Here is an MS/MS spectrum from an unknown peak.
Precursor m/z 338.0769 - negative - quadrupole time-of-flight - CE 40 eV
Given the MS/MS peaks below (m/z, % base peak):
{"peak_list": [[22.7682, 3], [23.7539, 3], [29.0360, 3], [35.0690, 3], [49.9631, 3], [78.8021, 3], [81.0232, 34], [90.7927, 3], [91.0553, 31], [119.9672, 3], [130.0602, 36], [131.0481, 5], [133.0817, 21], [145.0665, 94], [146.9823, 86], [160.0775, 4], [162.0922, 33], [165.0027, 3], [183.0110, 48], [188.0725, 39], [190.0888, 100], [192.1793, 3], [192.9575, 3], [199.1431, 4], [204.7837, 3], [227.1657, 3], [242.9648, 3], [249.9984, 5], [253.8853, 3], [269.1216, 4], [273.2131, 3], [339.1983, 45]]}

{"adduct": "[M-H]-", "neutral_mass": "339.0838", "precursor_ion": "C17H15ClF2NO2-", "fragments": "190.0888 C11H12NO2-; 162.0922 C10H12NO-; 146.9823 C6H2ClF2-", "formula": "C17H16ClF2NO2", "smiles": "O=C(NCC(O)CCc1ccccc1)c1cc(F)c(F)cc1Cl"}
